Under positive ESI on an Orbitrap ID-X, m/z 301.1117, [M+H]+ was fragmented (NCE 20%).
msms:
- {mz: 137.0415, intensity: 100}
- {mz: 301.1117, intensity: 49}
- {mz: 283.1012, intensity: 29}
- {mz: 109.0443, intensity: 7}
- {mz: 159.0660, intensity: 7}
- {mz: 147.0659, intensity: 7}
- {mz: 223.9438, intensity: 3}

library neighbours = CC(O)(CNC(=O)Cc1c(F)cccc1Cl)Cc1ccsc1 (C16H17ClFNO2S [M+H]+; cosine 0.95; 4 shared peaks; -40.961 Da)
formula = C15H16N4OS
fragments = 283.1012 C15H15N4S+, 159.0660 C8H7N4+, 147.0659 C7H7N4+, 137.0415 C8H9S+
smiles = CC(O)(CNc1ncnc2cnccc12)Cc1ccsc1
